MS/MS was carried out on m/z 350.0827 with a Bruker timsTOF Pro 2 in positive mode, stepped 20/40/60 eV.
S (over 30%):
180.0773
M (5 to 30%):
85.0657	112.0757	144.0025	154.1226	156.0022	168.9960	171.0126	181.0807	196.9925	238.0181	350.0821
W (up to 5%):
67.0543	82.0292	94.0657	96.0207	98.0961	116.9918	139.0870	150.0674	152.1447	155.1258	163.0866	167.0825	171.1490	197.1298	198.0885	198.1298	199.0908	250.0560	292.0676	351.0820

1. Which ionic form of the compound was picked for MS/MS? [M+H]+
2. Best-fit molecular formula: C15H13ClFN5O2
3. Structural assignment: CC1(Cn2cc(-c3nc(-c4ccc(F)cc4Cl)no3)nn2)COC1
